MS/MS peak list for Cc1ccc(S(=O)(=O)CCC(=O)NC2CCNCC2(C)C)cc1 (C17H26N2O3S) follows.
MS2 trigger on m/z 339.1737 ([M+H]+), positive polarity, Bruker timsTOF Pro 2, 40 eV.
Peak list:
70.066 : 0.055 C4H8N+
83.086 : 0.314 C6H11+
95.087 : 0.030 C7H11+
112.113 : 1.000 C7H14N+
139.022 : 0.577 C7H7OS+
166.123 : 0.056 C10H16NO+
211.044 : 0.029 C10H11O3S+
